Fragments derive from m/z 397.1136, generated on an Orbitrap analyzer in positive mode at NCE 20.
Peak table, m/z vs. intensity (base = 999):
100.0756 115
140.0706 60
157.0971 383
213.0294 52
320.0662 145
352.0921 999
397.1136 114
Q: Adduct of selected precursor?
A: [M+H]+
Q: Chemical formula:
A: C17H18F2N4O3S
Q: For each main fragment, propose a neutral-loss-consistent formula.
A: 352.0921 C16H16F2N3O2S+; 320.0662 C15H12F2N3OS+; 157.0971 C7H13N2O2+
Q: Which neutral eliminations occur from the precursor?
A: CH3NO (formamide (or NH3 + CO)) to 352.0921
Q: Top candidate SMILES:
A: C1C(OC)CN(CC(=O)Nc2nc(-c3ccc(F)c(F)c3)cs2)C1C(N)=O
